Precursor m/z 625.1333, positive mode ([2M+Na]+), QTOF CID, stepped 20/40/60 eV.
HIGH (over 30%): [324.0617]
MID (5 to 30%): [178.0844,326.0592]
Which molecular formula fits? C13H16ClNO5. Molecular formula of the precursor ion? C26H32Cl2N2NaO10+. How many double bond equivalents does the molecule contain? 6. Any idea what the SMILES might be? O=C(O)CCN(CC1CCCO1)C(=O)c1ccc(Cl)o1.
